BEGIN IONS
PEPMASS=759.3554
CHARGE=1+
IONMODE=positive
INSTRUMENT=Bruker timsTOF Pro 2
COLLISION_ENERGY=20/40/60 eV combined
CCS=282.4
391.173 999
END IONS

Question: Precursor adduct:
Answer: [2M+Na]+
Question: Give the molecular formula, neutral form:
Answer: C18H23F3N4O
